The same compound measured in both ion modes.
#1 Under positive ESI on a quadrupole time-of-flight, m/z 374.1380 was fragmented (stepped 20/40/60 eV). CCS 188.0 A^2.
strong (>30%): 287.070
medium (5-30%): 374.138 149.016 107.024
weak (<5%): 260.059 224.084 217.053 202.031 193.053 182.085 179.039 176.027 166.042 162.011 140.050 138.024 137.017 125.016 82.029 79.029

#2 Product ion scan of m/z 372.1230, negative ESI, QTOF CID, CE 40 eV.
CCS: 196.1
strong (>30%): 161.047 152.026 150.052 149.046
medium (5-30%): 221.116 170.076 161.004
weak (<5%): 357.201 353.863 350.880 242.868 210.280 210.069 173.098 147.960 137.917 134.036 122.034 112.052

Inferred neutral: 373.1307 from 374.1380 as [M+H]+, 373.1303 from 372.1230 as [M-H]-
Formula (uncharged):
C18H20ClN5O2
Fragment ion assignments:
from the [M+H]+ precursor, 287.070 C14H12ClN4O+; 162.011 C9H5ClN+; 149.016 C9H6Cl+; 125.016 C7H6Cl+
Output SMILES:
c1(C)noc2ncnc(NCC(c3cccc(Cl)c3)N3CCOCC3)c12
